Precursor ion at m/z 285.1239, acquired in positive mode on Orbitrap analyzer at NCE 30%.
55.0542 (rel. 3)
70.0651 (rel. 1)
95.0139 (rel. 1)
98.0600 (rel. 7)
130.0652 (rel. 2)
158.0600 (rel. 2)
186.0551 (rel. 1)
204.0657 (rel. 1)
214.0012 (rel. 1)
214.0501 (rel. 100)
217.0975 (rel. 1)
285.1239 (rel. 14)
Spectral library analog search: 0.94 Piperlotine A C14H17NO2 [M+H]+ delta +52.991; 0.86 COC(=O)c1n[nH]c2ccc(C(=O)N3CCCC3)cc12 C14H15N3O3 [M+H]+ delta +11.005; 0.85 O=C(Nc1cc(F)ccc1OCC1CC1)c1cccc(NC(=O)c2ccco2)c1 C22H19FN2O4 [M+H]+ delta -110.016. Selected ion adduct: [M+H]+. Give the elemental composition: C16H16N2O3. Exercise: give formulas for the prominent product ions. 214.0501 C12H8NO3+, 98.0600 C5H8NO+. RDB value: 10. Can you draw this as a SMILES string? O=C(Nc1cccc(C(=O)N2CCCC2)c1)c1ccco1.
